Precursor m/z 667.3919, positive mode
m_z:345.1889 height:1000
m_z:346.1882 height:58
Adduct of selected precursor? [2M+Na]+
Formula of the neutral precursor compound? C16H26N4O3
Instrument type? Bruker timsTOF Pro 2
CE: 40 eV
CCS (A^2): 255.0
